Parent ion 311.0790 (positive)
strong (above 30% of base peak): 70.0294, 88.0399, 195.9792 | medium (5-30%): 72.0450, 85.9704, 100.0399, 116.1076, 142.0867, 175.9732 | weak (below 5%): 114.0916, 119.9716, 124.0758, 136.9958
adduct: [M+H]+
formula: C10H13F3N4O2S
precursor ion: C10H14F3N4O2S+
name: 3-ethyl-N-[5-(trifluoromethyl)-1,3,4-thiadiazol-2-yl]morpholine-4-carboxamide
smiles: CCC1COCCN1C(=O)Nc1nnc(C(F)(F)F)s1
instrument: Bruker timsTOF Pro 2
collision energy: 40 eV
